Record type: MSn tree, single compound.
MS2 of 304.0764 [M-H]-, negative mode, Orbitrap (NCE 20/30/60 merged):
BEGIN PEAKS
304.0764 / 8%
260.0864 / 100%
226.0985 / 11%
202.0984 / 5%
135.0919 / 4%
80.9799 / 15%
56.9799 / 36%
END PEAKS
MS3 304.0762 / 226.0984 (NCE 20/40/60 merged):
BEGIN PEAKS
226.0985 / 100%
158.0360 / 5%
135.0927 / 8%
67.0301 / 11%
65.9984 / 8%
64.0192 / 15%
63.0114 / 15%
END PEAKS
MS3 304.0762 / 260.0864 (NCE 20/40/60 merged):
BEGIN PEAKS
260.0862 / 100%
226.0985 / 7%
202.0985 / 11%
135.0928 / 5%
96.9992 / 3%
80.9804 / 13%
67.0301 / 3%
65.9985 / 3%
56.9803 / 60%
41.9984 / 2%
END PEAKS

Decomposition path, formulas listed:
C14H14N3O3S-, minus CO2 gives C13H14N3OS-
1. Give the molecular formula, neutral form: C14H15N3O3S
2. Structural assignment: O=C(Nc1cc(C(=O)O)cs1)c1ccn(C2CCCC2)n1
